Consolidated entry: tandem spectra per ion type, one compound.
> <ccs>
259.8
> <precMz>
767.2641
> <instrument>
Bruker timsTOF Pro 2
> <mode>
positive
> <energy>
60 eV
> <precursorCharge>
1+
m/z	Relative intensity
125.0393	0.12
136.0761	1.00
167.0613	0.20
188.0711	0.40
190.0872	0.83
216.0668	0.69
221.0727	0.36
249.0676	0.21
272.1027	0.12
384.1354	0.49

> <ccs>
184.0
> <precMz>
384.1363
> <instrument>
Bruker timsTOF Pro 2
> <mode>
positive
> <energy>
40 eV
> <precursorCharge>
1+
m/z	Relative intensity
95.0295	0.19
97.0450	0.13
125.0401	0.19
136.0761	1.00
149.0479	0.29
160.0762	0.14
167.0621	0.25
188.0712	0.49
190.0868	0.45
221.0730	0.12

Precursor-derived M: 383.1284 from 767.2641 as [2M+H]+; 383.1290 from 384.1363 as [M+H]+.
What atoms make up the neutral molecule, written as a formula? C20H18FN3O4
Which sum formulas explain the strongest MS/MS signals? from the [2M+H]+ precursor, 384.1354 C20H19FN3O4+, 249.0676 C12H10FN2O3+, 188.0711 C11H10NO2+, 167.0613 C8H8FN2O+, 136.0761 C8H10NO+
2D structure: COc1ccc(N2CC(c3nc(COc4cccc(F)c4)no3)CC2=O)cc1
